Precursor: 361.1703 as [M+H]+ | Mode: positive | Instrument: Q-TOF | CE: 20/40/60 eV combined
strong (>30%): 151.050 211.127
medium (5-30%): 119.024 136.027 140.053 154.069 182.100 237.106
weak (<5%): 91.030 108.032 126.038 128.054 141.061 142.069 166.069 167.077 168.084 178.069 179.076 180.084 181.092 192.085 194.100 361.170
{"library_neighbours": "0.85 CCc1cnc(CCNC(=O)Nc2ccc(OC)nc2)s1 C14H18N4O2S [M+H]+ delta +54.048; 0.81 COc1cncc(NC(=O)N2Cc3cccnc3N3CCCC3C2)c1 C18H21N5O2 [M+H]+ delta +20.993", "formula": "C18H24N4O2S", "groups": "methoxy; urea; pyridine; piperidine; thiazole", "smiles": "COc1ccc(NC(=O)N2CCCC(c3nc(C(C)C)cs3)C2)cn1"}
